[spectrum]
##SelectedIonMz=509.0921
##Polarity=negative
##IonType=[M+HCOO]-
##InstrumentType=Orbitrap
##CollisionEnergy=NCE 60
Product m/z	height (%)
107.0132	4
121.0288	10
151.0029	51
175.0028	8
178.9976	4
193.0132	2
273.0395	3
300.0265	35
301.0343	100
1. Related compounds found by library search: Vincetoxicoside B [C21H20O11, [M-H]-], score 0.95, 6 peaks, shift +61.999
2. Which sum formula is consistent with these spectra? C21H20O12
3. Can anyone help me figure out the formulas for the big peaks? 301.0343 C15H9O7-; 300.0265 C15H8O7-; 273.0395 C14H9O6-; 175.0028 C9H3O4-; 151.0029 C7H3O4-; 107.0132 C6H3O2-
4. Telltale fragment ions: 151.0029 = flavonoid A-ring RDA ion (1,3A-)
5. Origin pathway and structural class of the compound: Shikimates and Phenylpropanoids > Flavonoids > Flavonols
6. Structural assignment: O=c1c(O)c(-c2ccc(O)c(O)c2)oc2cc(OC3OC(CO)C(O)C(O)C3O)cc(O)c12
7. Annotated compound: Quercimeritrin
8. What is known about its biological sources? Salix purpurea, Salix pentandroides, Salix caprea and 38 more
